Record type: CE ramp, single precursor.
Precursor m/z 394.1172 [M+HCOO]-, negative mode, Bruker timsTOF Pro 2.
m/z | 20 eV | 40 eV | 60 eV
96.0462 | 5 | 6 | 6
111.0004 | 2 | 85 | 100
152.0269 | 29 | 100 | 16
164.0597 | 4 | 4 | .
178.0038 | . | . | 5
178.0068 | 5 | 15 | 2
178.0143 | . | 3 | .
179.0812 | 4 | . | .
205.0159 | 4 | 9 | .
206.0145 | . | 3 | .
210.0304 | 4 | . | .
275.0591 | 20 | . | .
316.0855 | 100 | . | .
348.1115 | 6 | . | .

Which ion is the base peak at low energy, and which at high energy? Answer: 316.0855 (C16H15ClN3O2-) and 111.0004 (C6H4Cl-), respectively.
Fragments: 316.0855 C16H15ClN3O2-, 275.0591 C14H12ClN2O2-, 178.0068 C9H5ClNO-, 152.0269 C8H7ClN-, 111.0004 C6H4Cl-
Formula: C17H20ClN3O3
Smiles: COCC(NC(=O)Nc1c(C)noc1C1CC1)c1ccc(Cl)cc1
